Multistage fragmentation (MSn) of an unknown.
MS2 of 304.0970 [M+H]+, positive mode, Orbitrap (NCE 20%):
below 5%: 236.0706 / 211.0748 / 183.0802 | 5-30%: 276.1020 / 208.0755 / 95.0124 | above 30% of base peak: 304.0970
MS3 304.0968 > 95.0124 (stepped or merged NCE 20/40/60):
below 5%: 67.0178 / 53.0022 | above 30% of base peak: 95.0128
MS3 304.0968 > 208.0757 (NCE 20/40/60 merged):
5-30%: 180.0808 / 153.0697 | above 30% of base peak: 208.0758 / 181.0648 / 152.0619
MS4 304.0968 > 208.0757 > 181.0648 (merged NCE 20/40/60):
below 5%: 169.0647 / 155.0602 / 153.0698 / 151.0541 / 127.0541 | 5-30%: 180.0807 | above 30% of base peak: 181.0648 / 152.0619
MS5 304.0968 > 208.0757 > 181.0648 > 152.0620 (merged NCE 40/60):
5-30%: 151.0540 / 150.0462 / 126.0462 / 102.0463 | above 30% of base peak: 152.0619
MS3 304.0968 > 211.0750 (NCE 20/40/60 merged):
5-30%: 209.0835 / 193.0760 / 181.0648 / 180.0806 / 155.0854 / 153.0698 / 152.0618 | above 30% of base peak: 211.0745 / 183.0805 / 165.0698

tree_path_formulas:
C19H14NO3+ -(C14H11NO)-> C5H3O2+
C19H14NO3+ -(C5H4O2)-> C14H10NO+ -(CHN)-> C13H9O+ -(CHO)-> C12H8+
FORMULA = C19H13NO3
SMILES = O=C(Nc1ccc(-c2cc3ccccc3o2)cc1)c1ccco1
